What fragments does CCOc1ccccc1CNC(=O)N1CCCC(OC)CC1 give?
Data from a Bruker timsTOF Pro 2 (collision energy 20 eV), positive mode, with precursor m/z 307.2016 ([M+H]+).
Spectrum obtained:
strong (>30%): 135.081 [C9H11O+]
medium (5-30%): 156.103 [C8H14NO2+] 307.202 [C17H27N2O3+] 130.124 [C7H16NO+]
weak (<5%): 91.055 [C7H7+] 107.086 [C8H11+] 98.097 [C6H12N+]
CCS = 170.5
